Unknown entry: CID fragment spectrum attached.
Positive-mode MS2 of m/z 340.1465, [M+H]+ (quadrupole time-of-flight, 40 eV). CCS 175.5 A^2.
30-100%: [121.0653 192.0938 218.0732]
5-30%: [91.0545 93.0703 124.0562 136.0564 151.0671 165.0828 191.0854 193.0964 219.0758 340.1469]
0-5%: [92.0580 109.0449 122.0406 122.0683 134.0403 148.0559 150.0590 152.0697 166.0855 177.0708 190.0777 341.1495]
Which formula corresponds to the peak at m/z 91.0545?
C7H7+
The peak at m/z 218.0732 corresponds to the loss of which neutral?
C8H10O
Elemental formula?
C19H18FN3O2
rdbe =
12
Which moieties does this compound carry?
amide; methoxy; benzene ring; imidazole; aryl fluoride
What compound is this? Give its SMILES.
COc1ccccc1CC(=O)Nc1c(-c2ccc(F)cc2)ncn1C
Identified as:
N-[4-(4-fluorophenyl)-1-methyl-1H-imidazol-5-yl]-2-(2-methoxyphenyl)acetamide
